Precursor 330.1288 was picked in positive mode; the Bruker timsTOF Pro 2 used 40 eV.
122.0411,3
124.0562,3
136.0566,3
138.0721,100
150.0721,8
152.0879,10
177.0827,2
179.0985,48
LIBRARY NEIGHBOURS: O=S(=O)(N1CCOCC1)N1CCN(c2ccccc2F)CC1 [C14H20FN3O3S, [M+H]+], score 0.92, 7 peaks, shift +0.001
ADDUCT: [M+H]+
NEUTRAL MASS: 329.1209
FORMULA: C14H20FN3O3S
SMILES: O=S(=O)(N1CCOCC1)N1CCN(c2ccc(F)cc2)CC1
NAME: 4-{[4-(4-fluorophenyl)piperazin-1-yl]sulfonyl}morpholine
